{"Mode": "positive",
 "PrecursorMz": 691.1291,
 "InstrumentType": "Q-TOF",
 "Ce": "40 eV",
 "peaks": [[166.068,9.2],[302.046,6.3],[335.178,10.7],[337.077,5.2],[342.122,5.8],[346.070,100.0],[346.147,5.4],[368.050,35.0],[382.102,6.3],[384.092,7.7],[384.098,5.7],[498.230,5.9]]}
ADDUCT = [2M+H]+
FORMULA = C16H15N3O2S2
FRAGMENTS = 166.068 C9H12NS+
SMILES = CC1CN(C(=O)c2nc3cccnc3s2)CC(c2ccsc2)O1
